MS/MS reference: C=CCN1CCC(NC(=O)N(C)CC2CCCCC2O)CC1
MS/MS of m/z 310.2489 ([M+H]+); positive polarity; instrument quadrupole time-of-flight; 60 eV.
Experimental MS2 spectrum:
67.055   186
68.050   53
70.066   72
77.039   66
80.050   226
82.065   560
84.081   141
88.040   149
91.055   54
93.070   116
94.065   118
95.085   398
96.081   374
109.088   63
122.097   218
124.112   999
125.071   698
126.129   113
139.087   57
167.118   322
